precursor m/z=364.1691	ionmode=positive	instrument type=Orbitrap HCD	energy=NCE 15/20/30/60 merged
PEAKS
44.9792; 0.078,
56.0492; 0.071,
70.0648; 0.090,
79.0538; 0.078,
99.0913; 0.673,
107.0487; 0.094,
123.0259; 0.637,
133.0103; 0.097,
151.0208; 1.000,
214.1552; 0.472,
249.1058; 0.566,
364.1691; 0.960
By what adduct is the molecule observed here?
[M+H]+
Neutral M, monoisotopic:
363.1617
Precursor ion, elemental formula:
C18H26N3O3S+
Seeing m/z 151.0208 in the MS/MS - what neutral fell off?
C10H19N3O2
Formula:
C18H25N3O3S
Degree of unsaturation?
8
Identify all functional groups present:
amide, tertiary amine, piperazine, morpholine, thiophene
Proposed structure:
O=C(CN1CCN(C(=O)C2CC2c2ccsc2)CC1)N1CCOCC1
